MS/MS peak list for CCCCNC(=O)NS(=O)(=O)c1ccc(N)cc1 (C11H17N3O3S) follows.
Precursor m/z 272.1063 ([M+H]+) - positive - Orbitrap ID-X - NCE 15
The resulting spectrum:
# STRONG (> 30 %)
74.0962 [C4H12N+]; 156.0115 [C6H6NO2S+]
# MEDIUM (5–30 %)
79.0210; 272.1082
# WEAK (≤ 5 %)
57.0697 [C4H9+]; 173.0381 [C6H9N2O2S+]
